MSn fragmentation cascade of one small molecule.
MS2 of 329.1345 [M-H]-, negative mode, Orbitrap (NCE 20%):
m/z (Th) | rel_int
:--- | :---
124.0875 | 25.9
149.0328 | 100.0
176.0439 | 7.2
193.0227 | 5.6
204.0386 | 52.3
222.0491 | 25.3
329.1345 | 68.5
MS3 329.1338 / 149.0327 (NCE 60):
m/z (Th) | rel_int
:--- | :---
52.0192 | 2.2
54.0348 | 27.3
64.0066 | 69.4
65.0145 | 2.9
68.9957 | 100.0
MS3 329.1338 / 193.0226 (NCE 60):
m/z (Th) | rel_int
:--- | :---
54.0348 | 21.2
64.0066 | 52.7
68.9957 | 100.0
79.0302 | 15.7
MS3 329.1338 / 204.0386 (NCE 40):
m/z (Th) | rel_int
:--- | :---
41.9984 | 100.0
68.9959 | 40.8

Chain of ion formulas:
C13H16F3N6O-, minus C8H12N4O gives C5H4F3N2-
C13H16F3N6O-, minus C6H11N3 gives C7H5F3N3O-
Formula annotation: C13H17F3N6O. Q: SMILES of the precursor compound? CCc1nn(C)cc1NC(=O)NCc1cc(C(F)(F)F)nn1C.
